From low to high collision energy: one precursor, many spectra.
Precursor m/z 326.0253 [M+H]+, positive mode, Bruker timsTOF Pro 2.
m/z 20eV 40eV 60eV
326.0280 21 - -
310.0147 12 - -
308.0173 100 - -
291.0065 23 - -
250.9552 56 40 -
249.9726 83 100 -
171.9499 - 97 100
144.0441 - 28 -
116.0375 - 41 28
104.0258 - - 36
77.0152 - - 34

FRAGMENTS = 308.0173 C11H11BrN5O+; 249.9726 C8H5BrN5+; 104.0258 C5H2N3+; 77.0152 C4HN2+
FORMULA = C11H12BrN5O2
NAME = 6-(4-bromo-1H-pyrazol-1-yl)-N-[(2S)-1-hydroxypropan-2-yl]pyridazine-3-carboxamide
SMILES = n1nc(C(=O)NC(C)CO)ccc1-n1cc(Br)cn1
